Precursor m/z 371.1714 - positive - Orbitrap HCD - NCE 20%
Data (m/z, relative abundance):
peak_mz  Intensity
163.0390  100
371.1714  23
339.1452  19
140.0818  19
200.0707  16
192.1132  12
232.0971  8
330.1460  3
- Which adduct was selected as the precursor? [M+H]+
- Formula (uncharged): C19H22N4O4
- What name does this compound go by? methyl 2-(3-{[6-(dimethylamino)pyridazin-3-yl]oxy}pyrrolidine-1-carbonyl)benzoate
- Report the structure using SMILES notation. c1(C(=O)N2CCC(Oc3ccc(N(C)C)nn3)C2)ccccc1C(=O)OC
